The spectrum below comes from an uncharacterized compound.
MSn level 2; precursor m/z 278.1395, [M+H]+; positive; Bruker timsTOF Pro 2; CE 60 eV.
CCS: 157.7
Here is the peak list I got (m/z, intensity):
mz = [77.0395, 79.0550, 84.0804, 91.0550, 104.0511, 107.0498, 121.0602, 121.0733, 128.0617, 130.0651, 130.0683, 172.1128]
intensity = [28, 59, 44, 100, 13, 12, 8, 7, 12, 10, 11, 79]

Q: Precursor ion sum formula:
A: C15H20NO4+
Q: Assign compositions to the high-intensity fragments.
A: 172.1128 C12H14N+; 130.0651 C9H8N+; 107.0498 C7H7O+; 104.0511 C7H6N+; 91.0550 C7H7+; 84.0804 C5H10N+; 79.0550 C6H7+; 77.0395 C6H5+
Q: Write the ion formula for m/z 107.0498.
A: C7H7O+
Q: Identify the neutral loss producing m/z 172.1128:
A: C3H6O4
Q: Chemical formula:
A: C15H19NO4
Q: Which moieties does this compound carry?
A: carboxylic acid; amide; methoxy; benzene ring; piperidine
Q: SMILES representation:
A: COC(C(=O)N1CCCCC1C(=O)O)c1ccccc1
